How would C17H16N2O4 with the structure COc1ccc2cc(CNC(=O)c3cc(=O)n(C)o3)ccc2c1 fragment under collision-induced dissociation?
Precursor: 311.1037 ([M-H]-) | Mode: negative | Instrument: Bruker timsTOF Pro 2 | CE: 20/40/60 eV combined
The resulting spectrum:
|idx|m/z|INTENSITY [%]|
|---|---|---|
|1|98.0248|35|
|2|168.0444|20|
|3|170.0637|20|
|4|196.0531|35|
|5|210.0924|22|
|6|212.0704|35|
|7|296.0831|81|
|8|311.1044|100|
Ion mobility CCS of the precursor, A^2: 183.8
